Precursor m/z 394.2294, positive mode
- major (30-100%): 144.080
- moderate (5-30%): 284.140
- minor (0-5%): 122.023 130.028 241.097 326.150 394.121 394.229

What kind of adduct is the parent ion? [M+H]+. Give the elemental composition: C24H28FN3O. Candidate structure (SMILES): CC(NC(=O)C1CCN(Cc2cn(C)c3ccccc23)CC1)c1ccc(F)cc1. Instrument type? Orbitrap ID-X. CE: NCE 15/20/30/60 merged.
